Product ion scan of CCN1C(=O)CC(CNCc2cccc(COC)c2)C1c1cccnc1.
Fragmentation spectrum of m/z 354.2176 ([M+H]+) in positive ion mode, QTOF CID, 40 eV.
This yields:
Peak m/z | I (%)
77.039 | 5
79.055 | 8
103.055 | 6
105.070 | 100
146.061 | 3
